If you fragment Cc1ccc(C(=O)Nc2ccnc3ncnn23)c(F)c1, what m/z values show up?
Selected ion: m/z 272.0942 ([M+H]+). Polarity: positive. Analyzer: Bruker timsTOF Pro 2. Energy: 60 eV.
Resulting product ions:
+++ (> 30 %): 83.0292 109.0453 [C7H6F+] 137.0402 [C8H6FO+]. ++ (5–30 %): 89.0387 [C7H5+].
